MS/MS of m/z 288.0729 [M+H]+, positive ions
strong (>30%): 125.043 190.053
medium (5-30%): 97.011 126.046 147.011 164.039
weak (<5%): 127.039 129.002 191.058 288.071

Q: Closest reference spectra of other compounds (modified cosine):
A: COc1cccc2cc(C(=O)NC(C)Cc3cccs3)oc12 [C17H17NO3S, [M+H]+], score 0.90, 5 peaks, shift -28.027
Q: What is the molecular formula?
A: C12H17NO3S2
Q: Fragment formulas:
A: 190.053 C7H12NO3S+, 164.039 C5H10NO3S+, 125.043 C7H9S+
Q: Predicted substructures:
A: amide, sulfone, thiophene
Q: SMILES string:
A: CC(Cc1cccs1)NC(=O)C1CCS(=O)(=O)C1
Q: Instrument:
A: Bruker timsTOF Pro 2
Q: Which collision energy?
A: 20 eV
Q: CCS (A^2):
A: 161.0
